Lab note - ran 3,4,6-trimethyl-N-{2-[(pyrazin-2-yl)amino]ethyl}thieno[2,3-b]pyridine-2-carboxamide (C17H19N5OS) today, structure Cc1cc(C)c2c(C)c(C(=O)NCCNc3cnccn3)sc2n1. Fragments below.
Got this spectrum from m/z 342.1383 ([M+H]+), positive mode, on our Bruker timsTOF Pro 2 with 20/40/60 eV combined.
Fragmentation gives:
{109.045, 15}, {117.058, 7}, {132.081, 9}, {144.081, 7}, {176.053, 13}, {204.049, 100}, {342.139, 16}
